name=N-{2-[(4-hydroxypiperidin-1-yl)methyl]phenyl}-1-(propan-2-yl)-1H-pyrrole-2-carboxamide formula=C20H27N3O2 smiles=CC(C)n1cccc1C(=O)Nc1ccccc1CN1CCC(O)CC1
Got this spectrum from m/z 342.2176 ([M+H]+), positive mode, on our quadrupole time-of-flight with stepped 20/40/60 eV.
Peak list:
94.029/0.44,
104.050/0.06,
132.045/1.00,
136.076/0.50,
199.087/0.15,
233.129/0.12,
241.134/0.62,
342.218/0.84
CCS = 183.0
